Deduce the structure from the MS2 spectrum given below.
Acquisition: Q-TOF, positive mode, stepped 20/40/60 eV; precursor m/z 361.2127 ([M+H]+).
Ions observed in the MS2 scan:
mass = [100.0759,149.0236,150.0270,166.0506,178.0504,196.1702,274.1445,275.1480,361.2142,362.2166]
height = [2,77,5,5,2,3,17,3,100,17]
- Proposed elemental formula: C20H28N2O4
- Write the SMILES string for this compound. C1COCCN1CC1(CNC(=O)c2cccc3c2OCO3)CCCCC1
